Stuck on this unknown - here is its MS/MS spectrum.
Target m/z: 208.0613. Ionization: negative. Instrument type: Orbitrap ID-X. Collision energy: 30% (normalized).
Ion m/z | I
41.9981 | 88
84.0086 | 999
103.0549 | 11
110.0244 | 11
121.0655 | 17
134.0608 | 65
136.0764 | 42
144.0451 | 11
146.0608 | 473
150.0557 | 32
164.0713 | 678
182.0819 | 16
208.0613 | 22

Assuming [M-H]-, subtracting the adduct gives 208.0613 + 1.0073 = 209.0686 Da for the neutral.
5 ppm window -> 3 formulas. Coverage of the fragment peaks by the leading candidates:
C8H13F2NOS -0.1 ppm, 6%
C10H11NO4 -1.1 ppm, 99%
C5H12ClN5O2 +3.0 ppm, 44%
Peak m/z 146.0608 is consistent with C9H8NO-, a subformula of C10H11NO4 but not of C5H12ClN5O2.
The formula C10H11NO4 best accounts for the observed fragments, at -1.1 ppm and RDBE 6.
Formulas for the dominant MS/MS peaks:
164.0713 C9H10NO2-, loss of carbon dioxide (CO2)
150.0557 C8H8NO2-, loss of C2H2O2
146.0608 C9H8NO-, loss of CH2O3
136.0764 C8H10NO-, loss of C2O3
134.0608 C8H8NO-, loss of C2H2O3
84.0086 C3H2NO2-, loss of C7H8O2
41.9981 CNO-, loss of C9H10O3; cyanate
Substructures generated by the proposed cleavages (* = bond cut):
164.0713 *CN1C(=O)C2CC=CCC2C1=O
150.0557 *N1C(=O)C2CC=CCC2C1=O
Formula C10H11NO4 - structure O=C(O)CN1C(=O)C2CC=CCC2C1=O.
A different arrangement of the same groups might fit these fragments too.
